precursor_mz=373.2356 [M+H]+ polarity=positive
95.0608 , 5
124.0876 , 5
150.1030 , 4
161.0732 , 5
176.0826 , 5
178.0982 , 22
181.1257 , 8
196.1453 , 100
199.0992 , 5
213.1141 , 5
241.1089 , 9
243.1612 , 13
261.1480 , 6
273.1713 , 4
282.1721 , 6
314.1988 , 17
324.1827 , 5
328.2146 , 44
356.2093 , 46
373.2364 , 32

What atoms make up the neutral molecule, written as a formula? C19H28N6O2
Which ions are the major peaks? 356.2093 C19H26N5O2+, 328.2146 C18H26N5O+, 314.1988 C17H24N5O+, 196.1453 C10H18N3O+, 178.0982 C9H12N3O+
Please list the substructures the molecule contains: lactam, methoxy, pyrazole, pyrimidine
Assigned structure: COCc1cc(NC2CCC(=O)NC2c2cnn(C)c2)nc(C(C)(C)C)n1
Instrument: Bruker timsTOF Pro 2
Which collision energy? 40 eV
CCS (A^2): 197.4
